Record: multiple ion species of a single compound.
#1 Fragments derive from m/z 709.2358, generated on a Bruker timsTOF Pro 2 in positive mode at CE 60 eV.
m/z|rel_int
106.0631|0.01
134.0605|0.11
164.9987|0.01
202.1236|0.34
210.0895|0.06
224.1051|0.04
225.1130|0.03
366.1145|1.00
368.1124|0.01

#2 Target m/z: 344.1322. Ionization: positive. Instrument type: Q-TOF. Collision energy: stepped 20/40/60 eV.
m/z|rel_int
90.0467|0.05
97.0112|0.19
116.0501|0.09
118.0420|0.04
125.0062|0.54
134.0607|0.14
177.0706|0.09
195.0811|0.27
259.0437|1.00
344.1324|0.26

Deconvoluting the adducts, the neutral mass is 343.1233 from 709.2358 as [2M+Na]+; 343.1249 from 344.1322 as [M+H]+.
What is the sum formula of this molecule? C19H21NO3S
Can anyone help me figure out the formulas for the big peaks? from the [2M+Na]+ precursor, 366.1145 C19H21NNaO3S+; 224.1051 C13H15NNaO+; 210.0895 C12H13NNaO+; 134.0605 C8H8NO+
Top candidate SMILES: O=C(NC1CCCC1)c1ccccc1CS(=O)(=O)c1ccccc1
